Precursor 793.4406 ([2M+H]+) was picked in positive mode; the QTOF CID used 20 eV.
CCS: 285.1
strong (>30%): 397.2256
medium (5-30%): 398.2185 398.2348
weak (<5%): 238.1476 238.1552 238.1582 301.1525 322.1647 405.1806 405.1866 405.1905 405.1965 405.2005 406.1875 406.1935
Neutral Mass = 396.2161
Formula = C22H28N4O3
Smiles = COCCN1C(=O)CC(CNCc2cc3ccccc3o2)C1c1cnn(C)c1C
